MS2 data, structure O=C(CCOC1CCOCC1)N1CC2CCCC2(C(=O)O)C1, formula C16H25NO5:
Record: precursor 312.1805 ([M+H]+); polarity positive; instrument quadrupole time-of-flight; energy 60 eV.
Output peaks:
MZ|rel_int %
77.0391|12
79.0539|4
81.0705|19
82.0289|2
82.0657|4
91.0543|6
93.0700|22
110.0970|100
121.0665|2
138.0919|10
154.0861|7
168.1021|5
210.1123|6
Ion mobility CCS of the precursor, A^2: 177.1
